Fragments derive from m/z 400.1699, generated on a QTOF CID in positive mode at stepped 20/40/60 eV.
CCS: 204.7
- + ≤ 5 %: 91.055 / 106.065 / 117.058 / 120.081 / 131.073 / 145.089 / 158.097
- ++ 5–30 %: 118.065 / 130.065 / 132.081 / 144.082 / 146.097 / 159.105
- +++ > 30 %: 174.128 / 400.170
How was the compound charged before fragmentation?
[M+H]+
Monoisotopic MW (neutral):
399.1617
Deduce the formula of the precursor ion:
C21H26N3O3S+
What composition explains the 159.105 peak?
C11H13N+
Candidate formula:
C21H25N3O3S
Give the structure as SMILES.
NS(=O)(=O)c1ccc2c(c1)CCN2C(=O)CN1CCCCCc2ccccc21
Compound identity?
1-[2-(1,2,3,4,5,6-hexahydro-1-benzazocin-1-yl)acetyl]-2,3-dihydro-1H-indole-5-sulfonamide
